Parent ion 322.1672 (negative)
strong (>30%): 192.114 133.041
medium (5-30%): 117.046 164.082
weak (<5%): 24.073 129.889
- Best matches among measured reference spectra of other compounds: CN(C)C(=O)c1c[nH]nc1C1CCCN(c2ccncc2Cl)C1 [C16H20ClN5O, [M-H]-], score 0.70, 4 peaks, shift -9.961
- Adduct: [M-H]-
- Empirical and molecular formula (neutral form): C18H21N5O
- Which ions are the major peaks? 192.114 C10H14N3O-; 164.082 C8H10N3O-; 133.041 C7H5N2O-; 117.046 C7H5N2-
- How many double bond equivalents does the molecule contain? 11
- Annotated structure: CN(C)C(=O)c1c[nH]nc1C1CCCN(c2ccc(C#N)cc2)C1
- Instrument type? Bruker timsTOF Pro 2
- CE: 40 eV
- Collision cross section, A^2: 205.3
